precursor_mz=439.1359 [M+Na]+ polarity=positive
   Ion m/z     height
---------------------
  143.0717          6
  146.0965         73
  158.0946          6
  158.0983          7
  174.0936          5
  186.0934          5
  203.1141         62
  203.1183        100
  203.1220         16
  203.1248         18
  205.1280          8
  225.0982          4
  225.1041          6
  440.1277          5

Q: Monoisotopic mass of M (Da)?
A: 416.1460
Q: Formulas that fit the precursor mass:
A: C21H19F3N4O2 (+1.6 ppm), C14H24F4N6S2 (+6.4 ppm), C10H25ClF4N8OS (-7.2 ppm), C13H20F4N6O5 (+8.5 ppm), C9H25ClF3N8O3P (+9.4 ppm); 177 CHNOPSFCl formulas within 10 ppm
Q: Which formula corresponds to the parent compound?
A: C21H19F3N4O2
Q: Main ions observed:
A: 225.0982 C12H14N2NaO+; 203.1183 C12H15N2O+; 146.0965 C10H12N+
Q: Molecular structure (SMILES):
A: NC(=O)C1(c2ccccc2)CCN(Cc2nc(-c3cccc(C(F)(F)F)c3)no2)C1
Q: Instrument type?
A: Bruker timsTOF Pro 2
Q: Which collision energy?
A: 40 eV
Q: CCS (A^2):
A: 203.5
